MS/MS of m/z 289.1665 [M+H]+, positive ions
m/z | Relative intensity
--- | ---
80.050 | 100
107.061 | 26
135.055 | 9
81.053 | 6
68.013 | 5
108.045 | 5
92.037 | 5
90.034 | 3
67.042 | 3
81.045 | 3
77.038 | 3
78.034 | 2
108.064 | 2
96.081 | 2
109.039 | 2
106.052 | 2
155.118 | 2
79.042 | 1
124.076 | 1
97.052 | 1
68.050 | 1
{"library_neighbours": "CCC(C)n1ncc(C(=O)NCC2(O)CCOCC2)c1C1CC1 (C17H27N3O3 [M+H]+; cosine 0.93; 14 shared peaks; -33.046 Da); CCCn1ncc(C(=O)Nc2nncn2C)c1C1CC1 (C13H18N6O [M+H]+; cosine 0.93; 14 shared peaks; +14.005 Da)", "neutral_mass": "288.1586", "candidate_formulas": "C8H20N10S (-0.3 ppm), C12H21FN4O3 (-1.9 ppm), C15H20N4O2 (+2.1 ppm), C13H25N2O3P (-3.7 ppm); 15 CHNOPSFCl formulas within 10 ppm", "formula": "C15H20N4O2", "fragments": "135.055 C7H7N2O+, 107.061 C6H7N2+, 80.050 C5H6N+", "rdbe": "8", "smiles": "CN1CC2C(CCCN2C(=O)c2c[nH]nc2C2CC2)C1=O", "name": "(4aR,7aS)-1-(3-cyclopropyl-1H-pyrazole-4-carbonyl)-6-methyl-octahydro-1H-pyrrolo[3,4-b]pyridin-5-one", "instrument": "Bruker timsTOF Pro 2", "collision_energy": "60 eV", "ccs": "168.9"}
